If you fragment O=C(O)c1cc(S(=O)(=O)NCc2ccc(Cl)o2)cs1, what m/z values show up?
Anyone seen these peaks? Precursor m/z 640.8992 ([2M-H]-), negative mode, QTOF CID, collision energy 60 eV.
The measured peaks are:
-----
82.9958   3
96.9996   3
146.9579   21
148.0213   4
161.9689   5
191.9534   14
193.9667   8
275.9558   100
-----
